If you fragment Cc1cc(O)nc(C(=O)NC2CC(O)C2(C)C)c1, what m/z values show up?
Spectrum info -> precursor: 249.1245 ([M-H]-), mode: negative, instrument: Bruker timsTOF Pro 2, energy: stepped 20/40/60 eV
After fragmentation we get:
mz[108.0463]=1.00 = C6H6NO-
mz[151.0520]=0.19 = C7H7N2O2-
mz[177.0673]=0.29 = C9H9N2O2-
mz[249.1247]=0.38 = C13H17N2O3-
Ion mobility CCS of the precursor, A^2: 165.0
